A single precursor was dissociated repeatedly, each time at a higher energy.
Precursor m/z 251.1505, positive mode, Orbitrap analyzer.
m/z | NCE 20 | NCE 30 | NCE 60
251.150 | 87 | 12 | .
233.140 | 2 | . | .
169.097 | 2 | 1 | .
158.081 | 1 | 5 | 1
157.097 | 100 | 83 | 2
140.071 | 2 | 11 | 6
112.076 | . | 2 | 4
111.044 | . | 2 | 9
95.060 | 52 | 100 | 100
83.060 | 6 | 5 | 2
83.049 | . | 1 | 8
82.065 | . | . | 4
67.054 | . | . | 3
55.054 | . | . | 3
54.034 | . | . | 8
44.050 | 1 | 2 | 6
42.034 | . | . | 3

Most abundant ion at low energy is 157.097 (C7H13N2O2+); at high energy it is 95.060 (C5H7N2+).
1. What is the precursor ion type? [M+H]+
2. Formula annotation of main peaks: 157.097 C7H13N2O2+; 140.071 C7H10NO2+; 95.060 C5H7N2+
3. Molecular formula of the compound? C12H18N4O2
4. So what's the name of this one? rac-(3aR,6aR)-N-[(5-methyl-1H-imidazol-4-yl)methyl]-hexahydro-1H-furo[3,4-c]pyrrole-3a-carboxamide
5. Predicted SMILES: Cc1[nH]cnc1CNC(=O)C12CNCC1COC2
